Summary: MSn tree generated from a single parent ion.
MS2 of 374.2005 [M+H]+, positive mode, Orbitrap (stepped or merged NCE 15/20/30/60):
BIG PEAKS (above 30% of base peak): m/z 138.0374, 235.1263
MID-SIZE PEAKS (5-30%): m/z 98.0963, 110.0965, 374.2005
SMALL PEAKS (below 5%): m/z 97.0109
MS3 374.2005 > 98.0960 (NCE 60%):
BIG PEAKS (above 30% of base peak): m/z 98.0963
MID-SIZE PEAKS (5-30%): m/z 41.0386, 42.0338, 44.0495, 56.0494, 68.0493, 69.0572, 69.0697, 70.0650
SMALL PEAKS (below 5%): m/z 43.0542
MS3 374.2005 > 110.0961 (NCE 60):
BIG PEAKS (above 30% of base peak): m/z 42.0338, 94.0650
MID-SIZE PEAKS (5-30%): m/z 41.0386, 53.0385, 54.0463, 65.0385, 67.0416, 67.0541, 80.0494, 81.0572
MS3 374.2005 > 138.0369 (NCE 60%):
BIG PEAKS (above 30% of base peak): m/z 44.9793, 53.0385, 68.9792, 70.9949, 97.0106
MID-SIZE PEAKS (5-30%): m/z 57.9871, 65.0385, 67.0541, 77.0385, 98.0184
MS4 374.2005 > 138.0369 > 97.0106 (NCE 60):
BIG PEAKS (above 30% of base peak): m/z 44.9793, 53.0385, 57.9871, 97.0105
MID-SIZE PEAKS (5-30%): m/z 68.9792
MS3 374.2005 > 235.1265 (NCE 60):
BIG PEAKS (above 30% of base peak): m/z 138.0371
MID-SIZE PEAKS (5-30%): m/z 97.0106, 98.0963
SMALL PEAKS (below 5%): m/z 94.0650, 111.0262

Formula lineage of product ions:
C19H28N5OS+ -(C13H16N4OS)-> C6H12N+
C19H28N5OS+ -(C12H16N4OS)-> C7H12N+
C19H28N5OS+ -(C12H20N4O)-> C7H8NS+ -(C2H3N)-> C5H5S+
C19H28N5OS+ -(C6H9N3O)-> C13H19N2S+
formula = C19H27N5OS
smiles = COc1nccnc1N(C)CC1CCN(Cc2nc3c(s2)CCC3)CC1
